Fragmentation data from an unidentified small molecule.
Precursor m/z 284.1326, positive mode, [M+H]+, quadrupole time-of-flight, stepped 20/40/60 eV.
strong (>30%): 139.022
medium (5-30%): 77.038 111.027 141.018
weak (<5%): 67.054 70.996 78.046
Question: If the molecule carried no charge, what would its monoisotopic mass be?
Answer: 283.1242
Question: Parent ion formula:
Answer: C14H22NO3S+
Question: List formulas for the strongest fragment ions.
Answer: 139.022 C7H7OS+; 111.027 C6H7S+; 77.038 C6H5+; 67.054 C5H7+
Question: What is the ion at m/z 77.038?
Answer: C6H5+
Question: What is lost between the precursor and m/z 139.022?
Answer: C7H15NO2
Question: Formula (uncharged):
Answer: C14H21NO3S
Question: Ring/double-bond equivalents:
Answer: 5
Question: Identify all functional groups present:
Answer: ester; amide; thiophene
Question: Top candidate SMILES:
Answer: CCOC(=O)C(C)(C)N(C)C(=O)c1cc(C)sc1C
Question: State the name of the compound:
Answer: ethyl 2-[1-(2,5-dimethylthiophen-3-yl)-N-methylformamido]-2-methylpropanoate
